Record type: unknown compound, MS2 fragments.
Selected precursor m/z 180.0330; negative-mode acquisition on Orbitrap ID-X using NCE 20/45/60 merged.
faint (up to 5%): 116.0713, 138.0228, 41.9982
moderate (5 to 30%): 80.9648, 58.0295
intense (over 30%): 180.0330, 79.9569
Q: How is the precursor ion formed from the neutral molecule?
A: [M-H]-
Q: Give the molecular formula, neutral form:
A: C5H11NO4S
Q: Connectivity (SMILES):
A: CC(=O)NCCCS(=O)(=O)O
Q: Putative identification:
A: Acamprosate
